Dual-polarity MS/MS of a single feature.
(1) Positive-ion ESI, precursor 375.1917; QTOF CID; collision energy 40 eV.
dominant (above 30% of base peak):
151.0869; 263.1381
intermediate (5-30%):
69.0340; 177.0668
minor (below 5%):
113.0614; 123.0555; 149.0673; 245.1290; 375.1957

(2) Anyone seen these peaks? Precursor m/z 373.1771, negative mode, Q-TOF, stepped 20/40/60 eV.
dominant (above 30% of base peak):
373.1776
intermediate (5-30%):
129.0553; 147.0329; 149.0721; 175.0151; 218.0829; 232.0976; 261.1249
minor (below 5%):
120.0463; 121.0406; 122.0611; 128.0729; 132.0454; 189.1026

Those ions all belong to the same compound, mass 374.1844 from 375.1917 as [M+H]+, 374.1844 from 373.1771 as [M-H]-.
FORMULA: C20H26N2O5
FRAGMENTS: from the [M-H]- precursor, 261.1249 C14H17N2O3-, 232.0976 C13H14NO3-, 218.0829 C12H12NO3-, 149.0721 C8H9N2O-, 147.0329 C8H5NO2-
SMILES: O=C(CC1CCOC1)Nc1cccc2c1OCCN2C(=O)CC1CCOC1
